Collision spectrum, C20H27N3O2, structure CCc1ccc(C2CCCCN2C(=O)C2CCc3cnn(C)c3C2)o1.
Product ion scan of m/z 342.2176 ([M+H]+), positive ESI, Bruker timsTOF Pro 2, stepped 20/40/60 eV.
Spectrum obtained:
84.0815 140 C5H10N+
94.0659 74 C6H8N+
133.0766 38 C8H9N2+
135.0922 729 C8H11N2+
163.1018 191 C10H13NO+
342.2194 999 C20H28N3O2+
